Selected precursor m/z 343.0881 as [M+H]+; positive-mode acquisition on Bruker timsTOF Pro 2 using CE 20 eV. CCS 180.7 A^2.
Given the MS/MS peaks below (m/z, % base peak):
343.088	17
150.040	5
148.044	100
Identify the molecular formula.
C15H19ClN2O3S
Molecular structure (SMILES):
c1(C2(NC(=O)CN3CCS(=O)(=O)CC3)CC2)cccc(Cl)c1
